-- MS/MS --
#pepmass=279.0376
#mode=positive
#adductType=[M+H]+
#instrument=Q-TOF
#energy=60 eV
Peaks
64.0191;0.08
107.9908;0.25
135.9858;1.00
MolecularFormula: C11H10N4OS2. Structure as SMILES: CCCc1nnc(NC(=O)c2sccc2C#N)s1.
